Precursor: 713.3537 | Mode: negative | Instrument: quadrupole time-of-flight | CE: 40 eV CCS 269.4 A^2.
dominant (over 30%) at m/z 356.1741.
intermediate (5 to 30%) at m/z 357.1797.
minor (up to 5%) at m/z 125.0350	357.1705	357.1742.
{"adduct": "[2M-H]-", "neutral_mass": "357.1801", "formula": "C18H23N5O3", "fragments": "356.1741 C18H22N5O3-; 125.0350 C5H5N2O2-", "smiles": "C(C)Oc1cc(C(=O)N2CC(c3nc(C4CC4)n[nH]3)C(C3CC3)C2)on1", "name": "3-cyclopropyl-5-[(3R,4R)-4-cyclopropyl-1-(3-ethoxy-1,2-oxazole-5-carbonyl)pyrrolidin-3-yl]-1H-1,2,4-triazole"}
